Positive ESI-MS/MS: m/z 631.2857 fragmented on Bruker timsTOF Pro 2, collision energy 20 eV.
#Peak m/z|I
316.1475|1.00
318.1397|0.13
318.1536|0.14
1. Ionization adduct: [2M+H]+
2. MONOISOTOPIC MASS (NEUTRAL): 315.1405
3. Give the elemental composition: C17H21N3OS
4. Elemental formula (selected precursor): C34H43N6O2S2+
